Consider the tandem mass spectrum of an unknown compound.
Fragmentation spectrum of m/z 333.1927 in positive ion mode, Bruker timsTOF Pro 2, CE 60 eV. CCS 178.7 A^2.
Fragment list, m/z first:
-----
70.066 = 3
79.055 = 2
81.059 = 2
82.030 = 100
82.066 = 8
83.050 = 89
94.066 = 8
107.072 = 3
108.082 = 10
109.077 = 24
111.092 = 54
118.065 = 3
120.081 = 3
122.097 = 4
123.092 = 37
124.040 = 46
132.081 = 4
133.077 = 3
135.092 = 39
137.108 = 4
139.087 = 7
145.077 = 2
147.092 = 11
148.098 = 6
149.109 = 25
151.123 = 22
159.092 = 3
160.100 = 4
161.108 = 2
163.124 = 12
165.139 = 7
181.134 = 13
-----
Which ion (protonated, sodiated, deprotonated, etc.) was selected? [M+H]+
What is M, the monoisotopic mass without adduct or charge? 332.1848
What's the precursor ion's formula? C17H25N4O3+
Main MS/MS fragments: 135.092 C8H11N2+, 124.040 C6H6NO2+, 111.092 C6H11N2+, 83.050 C5H7O+, 82.030 C4H4NO+
Fragment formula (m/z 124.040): C6H6NO2+
Which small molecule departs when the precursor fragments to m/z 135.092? C9H14N2O3
Composition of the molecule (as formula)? C17H24N4O3
In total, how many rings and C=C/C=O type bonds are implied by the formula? 8
Notes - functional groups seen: amide, pyrazole
Compound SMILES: Cc1noc(C)c1C(=O)NCC1CCOC1c1c(C)nn(C)c1C
